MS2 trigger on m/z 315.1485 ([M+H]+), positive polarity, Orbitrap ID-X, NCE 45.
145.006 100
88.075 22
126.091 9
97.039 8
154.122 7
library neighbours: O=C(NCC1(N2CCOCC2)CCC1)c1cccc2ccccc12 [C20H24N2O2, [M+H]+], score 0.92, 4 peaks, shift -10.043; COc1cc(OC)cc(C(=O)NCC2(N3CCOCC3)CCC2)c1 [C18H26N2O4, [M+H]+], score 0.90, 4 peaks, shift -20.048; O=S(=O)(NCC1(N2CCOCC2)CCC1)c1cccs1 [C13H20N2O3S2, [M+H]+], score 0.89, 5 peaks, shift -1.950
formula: C13H22N4O3S
fragments: 154.122 C9H16NO+, 145.006 C4H5N2O2S+, 126.091 C7H12NO+, 88.075 C4H10NO+
smiles: C1CN(C2(CNS(=O)(=O)c3cnn(C)c3)CCC2)CCO1
